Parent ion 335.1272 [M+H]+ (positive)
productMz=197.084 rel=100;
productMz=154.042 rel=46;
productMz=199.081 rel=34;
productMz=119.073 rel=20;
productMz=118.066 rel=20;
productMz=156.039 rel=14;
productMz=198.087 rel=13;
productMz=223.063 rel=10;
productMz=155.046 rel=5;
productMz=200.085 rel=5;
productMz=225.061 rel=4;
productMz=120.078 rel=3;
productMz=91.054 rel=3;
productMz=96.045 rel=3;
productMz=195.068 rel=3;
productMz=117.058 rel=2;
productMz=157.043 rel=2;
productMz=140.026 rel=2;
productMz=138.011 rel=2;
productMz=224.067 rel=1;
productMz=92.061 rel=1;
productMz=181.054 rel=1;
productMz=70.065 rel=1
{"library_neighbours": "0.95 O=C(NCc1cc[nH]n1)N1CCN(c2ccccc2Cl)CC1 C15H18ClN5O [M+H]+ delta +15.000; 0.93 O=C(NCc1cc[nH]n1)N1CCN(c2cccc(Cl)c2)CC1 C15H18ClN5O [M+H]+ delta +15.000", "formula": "C16H19ClN4O2", "name": "4-(2-chlorophenyl)-N-[(3-methyl-1,2-oxazol-5-yl)methyl]piperazine-1-carboxamide", "smiles": "Cc1cc(CNC(=O)N2CCN(c3ccccc3Cl)CC2)on1", "instrument": "Bruker timsTOF Pro 2", "collision_energy": "stepped 20/40/60 eV", "ccs": "172.2"}
